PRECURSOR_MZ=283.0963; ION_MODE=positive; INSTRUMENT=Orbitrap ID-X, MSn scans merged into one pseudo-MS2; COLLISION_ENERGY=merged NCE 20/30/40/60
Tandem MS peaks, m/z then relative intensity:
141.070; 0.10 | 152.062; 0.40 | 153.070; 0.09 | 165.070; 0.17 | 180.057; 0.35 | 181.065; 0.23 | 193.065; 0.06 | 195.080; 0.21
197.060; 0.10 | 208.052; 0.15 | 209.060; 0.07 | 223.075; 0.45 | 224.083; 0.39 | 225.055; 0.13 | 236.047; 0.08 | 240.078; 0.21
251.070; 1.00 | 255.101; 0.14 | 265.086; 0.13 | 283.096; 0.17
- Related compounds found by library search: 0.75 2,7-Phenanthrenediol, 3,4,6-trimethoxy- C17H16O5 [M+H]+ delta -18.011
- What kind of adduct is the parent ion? [M+H-H2O]+
- What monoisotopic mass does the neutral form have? 300.0998
- What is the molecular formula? C17H16O5
- Which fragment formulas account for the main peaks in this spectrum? 251.070 C16H11O3+; 240.078 C15H12O3+; 224.083 C15H12O2+; 223.075 C15H11O2+; 195.080 C14H11O+
- Best-matching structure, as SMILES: COc1cccc(C(O)C2OC(=O)c3ccccc32)c1OC
